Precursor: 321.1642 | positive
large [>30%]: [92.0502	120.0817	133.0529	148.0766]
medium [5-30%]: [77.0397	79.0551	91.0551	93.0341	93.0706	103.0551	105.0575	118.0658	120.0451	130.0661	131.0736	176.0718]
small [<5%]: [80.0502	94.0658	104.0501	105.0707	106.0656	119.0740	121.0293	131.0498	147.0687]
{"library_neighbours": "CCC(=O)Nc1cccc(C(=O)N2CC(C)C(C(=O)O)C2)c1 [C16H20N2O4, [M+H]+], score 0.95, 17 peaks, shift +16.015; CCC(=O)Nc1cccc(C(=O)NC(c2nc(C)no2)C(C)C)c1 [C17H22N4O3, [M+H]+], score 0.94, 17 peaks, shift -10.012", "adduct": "[M+H]+", "candidate_formulas": "C12H19F3N6O (-1.0 ppm), C14H23ClF2N4 (-3.1 ppm), C17H24N2O2S (+3.4 ppm); 35 CHNOPSFCl formulas within 10 ppm", "formula": "C17H24N2O2S", "precursor_ion": "C17H25N2O2S+", "diagnostic_ions": "77.0397 = phenyl", "rdbe": "7", "groups": "amide; thioether; benzene ring", "smiles": "c1cc(NC(=O)CC)cc(C(=O)N2CCSC(C(C)C)C2)c1", "instrument": "Bruker timsTOF Pro 2", "collision_energy": "60 eV"}
